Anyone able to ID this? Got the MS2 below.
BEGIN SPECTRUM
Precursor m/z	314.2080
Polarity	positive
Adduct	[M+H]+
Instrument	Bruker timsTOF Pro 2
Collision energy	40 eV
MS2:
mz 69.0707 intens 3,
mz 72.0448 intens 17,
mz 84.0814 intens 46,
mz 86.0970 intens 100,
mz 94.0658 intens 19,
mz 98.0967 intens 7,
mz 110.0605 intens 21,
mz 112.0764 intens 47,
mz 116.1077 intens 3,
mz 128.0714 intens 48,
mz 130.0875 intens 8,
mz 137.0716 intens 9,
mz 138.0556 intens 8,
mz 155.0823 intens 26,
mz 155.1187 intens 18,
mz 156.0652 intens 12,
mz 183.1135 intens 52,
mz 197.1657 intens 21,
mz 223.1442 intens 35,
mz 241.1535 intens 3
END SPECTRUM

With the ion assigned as [M+H]+, the free molecule has mass 314.2080 - 1.0073 = 313.2007.
Even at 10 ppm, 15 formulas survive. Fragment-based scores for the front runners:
C15H27N3O4 +1.8 ppm, 97%
C9H28N7O3P +5.1 ppm, 50%
C13H24FN7O -6.1 ppm, 69%
Second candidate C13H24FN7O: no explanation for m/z 128.0714. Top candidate C15H27N3O4: C6H10NO2+.
Preferred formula C15H27N3O4 -- +1.8 ppm, RDBE 4, strongest fragment support.
Consistent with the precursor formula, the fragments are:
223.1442 C12H19N2O2+, loss of C3H9NO2
197.1657 C11H21N2O+, loss of C4H7NO3
183.1135 C9H15N2O2+, loss of C6H13NO2
155.0823 C7H11N2O2+, loss of C8H17NO2
128.0714 C6H10NO2+, loss of C9H18N2O2
112.0764 C6H10NO+, loss of C9H18N2O3
110.0605 C6H8NO+, loss of C9H20N2O3
86.0970 C5H12N+, loss of C10H16N2O4
84.0814 C5H10N+, loss of C10H18N2O4; tetrahydropyridinium (piperidine type)
Result: 2-{[1-(dimethylcarbamoyl)piperidin-3-yl]formamido}-3,3-dimethylbutanoic acid | C15H27N3O4 | CN(C)C(=O)N1CCCC(C(=O)NC(C(=O)O)C(C)(C)C)C1
